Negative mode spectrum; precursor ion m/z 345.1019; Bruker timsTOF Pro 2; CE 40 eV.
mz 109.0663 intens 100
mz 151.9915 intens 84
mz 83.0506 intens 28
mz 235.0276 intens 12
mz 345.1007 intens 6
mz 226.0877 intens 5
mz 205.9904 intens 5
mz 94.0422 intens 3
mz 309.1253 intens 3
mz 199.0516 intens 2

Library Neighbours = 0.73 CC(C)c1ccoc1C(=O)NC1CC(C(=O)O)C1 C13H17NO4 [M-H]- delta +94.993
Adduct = [M-H]-
Formula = C18H19ClN2O3
Precursor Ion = C18H18ClN2O3-
Fragments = 235.0276 C11H8ClN2O2-; 151.9915 C7H3ClNO-; 109.0663 C7H9O-
Smiles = CC(C)c1ccoc1C(=O)Nc1ccc(Cl)c(C(=O)NC2CC2)c1
